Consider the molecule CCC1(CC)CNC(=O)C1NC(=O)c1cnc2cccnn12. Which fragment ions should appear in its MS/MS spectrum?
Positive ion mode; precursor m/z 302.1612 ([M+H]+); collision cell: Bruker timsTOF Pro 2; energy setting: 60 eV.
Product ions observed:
MAJOR (30-100%):
91.029 118.040 [C6H4N3+] 146.036 [C7H4N3O+]
MODERATE (5-30%):
120.056 [C6H6N3+]
MINOR (0-5%):
93.045 103.030 [C6H3N2+] 119.024 145.051 [C7H5N4+]
